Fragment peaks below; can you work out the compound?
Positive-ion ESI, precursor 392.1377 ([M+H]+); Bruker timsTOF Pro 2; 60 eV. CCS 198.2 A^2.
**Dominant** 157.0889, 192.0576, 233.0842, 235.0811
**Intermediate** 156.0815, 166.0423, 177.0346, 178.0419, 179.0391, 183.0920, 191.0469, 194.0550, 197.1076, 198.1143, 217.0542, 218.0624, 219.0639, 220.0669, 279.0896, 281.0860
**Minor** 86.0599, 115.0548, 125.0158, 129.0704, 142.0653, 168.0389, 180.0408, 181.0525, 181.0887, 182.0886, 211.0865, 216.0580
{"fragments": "233.0842 C13H14ClN2+; 197.1076 C13H13N2+; 183.0920 C12H11N2+", "formula": "C19H22ClN3O4", "rdbe": "10", "groups": "carboxylic acid; amide; benzene ring; morpholine; pyrazole; aryl chloride", "smiles": "c1(CC(=O)N2CCOCC2C(=O)O)c(C)nn(-c2ccc(C)c(Cl)c2)c1C"}
